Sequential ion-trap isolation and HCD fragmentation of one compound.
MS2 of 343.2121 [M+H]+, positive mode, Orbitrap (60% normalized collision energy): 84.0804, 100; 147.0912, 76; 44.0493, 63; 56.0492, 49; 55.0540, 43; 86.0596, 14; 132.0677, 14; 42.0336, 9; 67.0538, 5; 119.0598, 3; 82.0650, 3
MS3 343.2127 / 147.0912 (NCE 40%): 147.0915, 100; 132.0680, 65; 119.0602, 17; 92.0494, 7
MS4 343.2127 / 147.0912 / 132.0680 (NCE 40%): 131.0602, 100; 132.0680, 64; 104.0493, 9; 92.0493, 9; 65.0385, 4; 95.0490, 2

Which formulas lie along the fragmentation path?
C19H27N4O2+, minus C10H16N2O2 gives C9H11N2+, minus CH3 gives C8H8N2+
1. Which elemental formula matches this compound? C19H26N4O2
2. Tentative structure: CC(=O)NC(C)C(=O)N1CCC(n2c(CC)nc3ccccc32)CC1
